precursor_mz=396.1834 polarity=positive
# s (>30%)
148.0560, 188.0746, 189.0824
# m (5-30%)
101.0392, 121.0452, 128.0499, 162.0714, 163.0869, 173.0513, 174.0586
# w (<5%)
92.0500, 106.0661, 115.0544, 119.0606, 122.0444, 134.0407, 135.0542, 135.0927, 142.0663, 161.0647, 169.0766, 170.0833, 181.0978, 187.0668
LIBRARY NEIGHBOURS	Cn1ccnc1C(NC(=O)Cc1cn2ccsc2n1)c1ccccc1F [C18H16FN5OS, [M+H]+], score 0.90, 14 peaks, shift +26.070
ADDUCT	[M+H]+
CANDIDATE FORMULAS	C22H26N3O2P (-0.4 ppm), C21H22FN5O2 (+0.9 ppm), C22H31Cl2NO (-5.4 ppm), C16H29NO10 (-7.6 ppm), C10H28ClF2N9OS (-8.3 ppm); 87 CHNOPSFCl formulas within 10 ppm
FORMULA	C21H22FN5O2
GROUPS	amide, benzene ring, pyridine, morpholine, imidazole, aryl fluoride
NAME	N-[(2-fluorophenyl)(1-methyl-1H-imidazol-2-yl)methyl]-4-(morpholin-4-yl)pyridine-2-carboxamide
SMILES	Cn1ccnc1C(NC(=O)c1cc(N2CCOCC2)ccn1)c1ccccc1F
INSTRUMENT	Bruker timsTOF Pro 2
COLLISION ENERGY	60 eV
CCS	199.8
